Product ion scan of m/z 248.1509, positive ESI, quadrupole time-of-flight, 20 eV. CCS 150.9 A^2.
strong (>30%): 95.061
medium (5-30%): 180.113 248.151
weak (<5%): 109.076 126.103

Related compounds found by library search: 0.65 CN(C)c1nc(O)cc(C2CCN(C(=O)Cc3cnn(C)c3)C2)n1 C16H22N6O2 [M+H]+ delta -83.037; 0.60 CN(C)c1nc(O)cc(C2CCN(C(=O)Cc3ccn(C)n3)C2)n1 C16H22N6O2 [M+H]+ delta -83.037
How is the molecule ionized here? [M+H]+
Composition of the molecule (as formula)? C12H17N5O
Candidate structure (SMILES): CC(C(=O)N(C)Cc1nccn1C)n1cccn1
